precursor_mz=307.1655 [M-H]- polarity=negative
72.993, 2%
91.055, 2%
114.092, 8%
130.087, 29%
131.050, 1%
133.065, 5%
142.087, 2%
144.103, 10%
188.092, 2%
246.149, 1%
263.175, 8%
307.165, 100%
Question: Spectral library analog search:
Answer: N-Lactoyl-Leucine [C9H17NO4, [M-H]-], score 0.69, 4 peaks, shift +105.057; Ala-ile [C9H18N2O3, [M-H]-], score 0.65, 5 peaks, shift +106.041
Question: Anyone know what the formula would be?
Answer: C16H24N2O4
Question: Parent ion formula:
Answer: C16H23N2O4-
Question: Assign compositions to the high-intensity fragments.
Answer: 263.175 C15H23N2O2-, 144.103 C7H14NO2-, 133.065 C9H9O-, 130.087 C6H12NO2-, 114.092 C6H12NO-
Question: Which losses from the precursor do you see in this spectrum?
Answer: CO2 (carbon dioxide) to 263.175
Question: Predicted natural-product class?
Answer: Amino acids and Peptides; Small peptides
Question: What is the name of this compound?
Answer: Bestatin
Question: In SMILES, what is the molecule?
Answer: C(CC(C)C)(NC(=O)C(O)C(N)Cc1ccccc1)C(=O)O
Question: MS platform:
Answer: Orbitrap ID-X
Question: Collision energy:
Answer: stepped or merged NCE 20/30/60
